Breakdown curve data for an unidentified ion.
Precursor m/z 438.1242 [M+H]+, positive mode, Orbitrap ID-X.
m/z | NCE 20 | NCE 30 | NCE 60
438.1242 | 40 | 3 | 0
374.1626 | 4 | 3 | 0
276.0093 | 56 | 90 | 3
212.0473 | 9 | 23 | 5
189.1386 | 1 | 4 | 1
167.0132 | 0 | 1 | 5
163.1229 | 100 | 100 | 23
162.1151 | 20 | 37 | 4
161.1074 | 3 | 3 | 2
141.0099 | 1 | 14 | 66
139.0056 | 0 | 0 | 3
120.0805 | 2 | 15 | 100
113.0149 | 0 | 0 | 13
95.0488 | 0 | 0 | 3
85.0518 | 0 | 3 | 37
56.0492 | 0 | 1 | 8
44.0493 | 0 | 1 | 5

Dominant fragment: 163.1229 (C10H15N2+) at low energy, 120.0805 (C8H10N+) at high energy.
1. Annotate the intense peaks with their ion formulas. 276.0093 C10H11ClNO4S+; 212.0473 C10H11ClNO2+; 163.1229 C10H15N2+; 162.1151 C10H14N2+; 141.0099 C7H6ClO+; 120.0805 C8H10N+; 113.0149 C6H6Cl+; 85.0518 C4H7NO+
2. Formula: C20H24ClN3O4S
3. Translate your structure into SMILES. C(CS(=O)(=O)N1CCN(c2ccccc2)CC1)NC(=O)COc1ccc(Cl)cc1
